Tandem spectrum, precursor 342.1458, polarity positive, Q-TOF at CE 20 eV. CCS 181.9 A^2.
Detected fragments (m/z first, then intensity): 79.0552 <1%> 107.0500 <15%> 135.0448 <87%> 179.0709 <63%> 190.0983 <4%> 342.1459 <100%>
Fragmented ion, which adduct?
[M+H]+
Which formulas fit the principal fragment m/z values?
190.0983 C10H12N3O+, 135.0448 C8H7O2+, 107.0500 C7H7O+
Which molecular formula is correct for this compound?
C18H19N3O4
double_bond_equivalents:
11
What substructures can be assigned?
amide, alcohol, furan, pyrazole
Annotation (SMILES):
o1ccc(C(=O)Nc2cc(-c3ccoc3C)nn2CCO)c1C1CC1
